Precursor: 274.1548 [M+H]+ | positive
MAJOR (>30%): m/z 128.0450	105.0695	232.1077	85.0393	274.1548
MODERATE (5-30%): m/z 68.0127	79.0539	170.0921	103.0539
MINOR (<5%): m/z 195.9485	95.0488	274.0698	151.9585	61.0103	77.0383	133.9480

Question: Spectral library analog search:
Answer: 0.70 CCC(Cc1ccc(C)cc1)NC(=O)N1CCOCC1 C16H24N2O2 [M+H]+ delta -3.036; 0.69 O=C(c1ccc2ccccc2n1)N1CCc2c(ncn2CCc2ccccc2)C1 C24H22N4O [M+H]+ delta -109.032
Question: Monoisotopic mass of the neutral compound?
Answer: 273.1477
Question: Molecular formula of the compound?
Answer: C15H19N3O2
Question: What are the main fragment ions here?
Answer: 232.1077 C12H14N3O2+; 128.0450 C4H6N3O2+; 105.0695 C8H9+; 85.0393 C3H5N2O+; 79.0539 C6H7+
Question: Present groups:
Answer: benzene ring, pyrimidine
Question: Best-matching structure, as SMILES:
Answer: CC(Nc1cc(=O)n(C(C)C)c(=O)[nH]1)c1ccccc1
Question: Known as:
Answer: Mavacamten
Question: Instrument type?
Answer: Orbitrap ID-X
Question: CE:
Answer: stepped or merged NCE 20/30/60
